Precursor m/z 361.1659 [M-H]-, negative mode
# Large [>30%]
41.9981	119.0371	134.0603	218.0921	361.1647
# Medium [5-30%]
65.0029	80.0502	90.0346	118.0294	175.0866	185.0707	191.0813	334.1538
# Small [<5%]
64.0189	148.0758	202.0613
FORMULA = C21H22N4O2
FRAGMENTS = 218.0921 C11H12N3O2-, 118.0294 C7H4NO-, 41.9981 CNO-
SMILES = Cc1noc2nc(C(C)C)cc(C(=O)NCCc3c[nH]c4ccccc34)c12
INSTRUMENT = Orbitrap ID-X, MSn scans merged into one pseudo-MS2
COLLISION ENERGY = stepped or merged NCE 20/30/40/60
